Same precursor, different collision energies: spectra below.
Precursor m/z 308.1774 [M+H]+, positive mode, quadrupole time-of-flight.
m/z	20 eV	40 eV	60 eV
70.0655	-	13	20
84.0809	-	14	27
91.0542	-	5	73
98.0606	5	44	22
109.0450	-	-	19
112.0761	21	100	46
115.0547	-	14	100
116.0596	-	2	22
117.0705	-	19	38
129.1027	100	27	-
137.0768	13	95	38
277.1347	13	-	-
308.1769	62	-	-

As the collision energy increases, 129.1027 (C6H13N2O+) gives way to 115.0547 (C9H7+) as the dominant ion.
Q: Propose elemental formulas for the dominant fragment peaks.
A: 277.1347 C15H18FN2O2+, 137.0768 C9H10F+, 129.1027 C6H13N2O+, 115.0547 C9H7+, 112.0761 C6H10NO+, 109.0450 C7H6F+, 98.0606 C5H8NO+, 91.0542 C7H7+
Q: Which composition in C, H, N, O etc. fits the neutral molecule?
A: C16H22FN3O2
Q: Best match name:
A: 1-[2-(4-fluoro-2-methylphenyl)ethyl]-3-(1-methyl-6-oxopiperidin-3-yl)urea
Q: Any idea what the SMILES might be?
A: Cc1cc(F)ccc1CCNC(=O)NC1CCC(=O)N(C)C1
